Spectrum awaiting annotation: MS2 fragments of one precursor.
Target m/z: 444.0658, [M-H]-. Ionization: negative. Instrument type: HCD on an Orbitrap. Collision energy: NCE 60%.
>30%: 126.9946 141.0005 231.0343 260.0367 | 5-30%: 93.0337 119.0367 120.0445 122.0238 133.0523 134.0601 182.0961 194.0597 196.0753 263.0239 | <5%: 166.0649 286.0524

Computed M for [M-H]-: 444.0658 + 1.0073 = 445.0731
formula_candidates=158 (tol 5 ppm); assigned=C22H20ClNO5S; error=-4.5 ppm; rdbe=13
MS2 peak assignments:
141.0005 C6H5O2S-, loss of C16H14ClNO3
134.0601 C8H8NO-, loss of C14H11ClO4S
133.0523 C8H7NO-, loss of C14H12ClO4S
120.0445 C7H6NO-, loss of C15H13ClO4S
119.0367 C7H5NO-, loss of C15H14ClO4S
This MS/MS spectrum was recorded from O=S(=O)(Nc1cccc(C2OCC(COc3ccc(Cl)cc3)O2)c1)c1ccccc1, which has the formula C22H20ClNO5S.
